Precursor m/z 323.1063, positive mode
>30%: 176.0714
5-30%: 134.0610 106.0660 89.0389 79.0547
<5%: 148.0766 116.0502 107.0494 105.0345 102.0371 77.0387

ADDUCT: [M+H]+
FORMULA: C15H18N2O4S
SMILES: CC(=O)NCc1ccc(C(=O)NC2(C(=O)O)CCSC2)cc1
INSTRUMENT: Bruker timsTOF Pro 2
COLLISION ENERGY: stepped 20/40/60 eV
CCS: 178.3
